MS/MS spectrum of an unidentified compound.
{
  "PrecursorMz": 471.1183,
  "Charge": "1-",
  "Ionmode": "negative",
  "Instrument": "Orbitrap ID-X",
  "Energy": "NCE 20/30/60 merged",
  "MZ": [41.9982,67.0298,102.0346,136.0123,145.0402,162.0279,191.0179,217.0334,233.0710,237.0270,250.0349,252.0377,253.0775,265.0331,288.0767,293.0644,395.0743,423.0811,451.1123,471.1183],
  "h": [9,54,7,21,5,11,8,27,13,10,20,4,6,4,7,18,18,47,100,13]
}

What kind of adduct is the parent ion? [M-H]-
Composition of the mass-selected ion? C22H15F4N6O2-
What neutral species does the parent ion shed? FH (hydrogen fluoride) to 451.1123
Molecular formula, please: C22H16F4N6O2
Index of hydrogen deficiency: 16
Molecular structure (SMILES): O=C(c1cc(Cc2n[nH]c(=O)c3ccccc23)ccc1F)N1CCn2nc(C(F)(F)F)nc2C1
Which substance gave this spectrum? Fluzoparib
